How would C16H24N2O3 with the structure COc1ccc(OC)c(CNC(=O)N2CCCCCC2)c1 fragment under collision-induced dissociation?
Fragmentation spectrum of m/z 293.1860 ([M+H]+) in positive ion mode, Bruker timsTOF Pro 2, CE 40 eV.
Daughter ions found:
Mz <- c(77.0400, 83.0867, 91.0552, 98.0979, 106.0419, 108.0579, 121.0656, 123.0812, 126.0923, 151.0759)
relInt <- c(84, 33, 243, 45, 37, 24, 1000, 113, 126, 382)
